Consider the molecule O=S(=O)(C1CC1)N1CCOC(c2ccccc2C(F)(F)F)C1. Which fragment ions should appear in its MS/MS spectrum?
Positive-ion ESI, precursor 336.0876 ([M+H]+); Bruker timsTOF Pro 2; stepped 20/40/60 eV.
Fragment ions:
231.0875; 1.000
200.0689; 0.618 [C10H9F3N+]
180.0626; 0.205
148.0558; 0.162
128.0500; 0.103
133.0453; 0.089 [C9H6F+]
130.0658; 0.060
188.0692; 0.055 [C9H9F3N+]
198.0533; 0.054 [C10H7F3N+]
214.0843; 0.053 [C11H11F3N+]
336.0880; 0.051 [C14H17F3NO3S+]
160.0559; 0.046
131.0731; 0.043 [C9H9N+]
192.0823; 0.040 [C11H11FNO+]
151.0362; 0.039
168.0627; 0.034
159.0423; 0.032 [C8H6F3+]
153.0519; 0.028
152.0428; 0.026 [C9H6F2+]
147.0531; 0.023
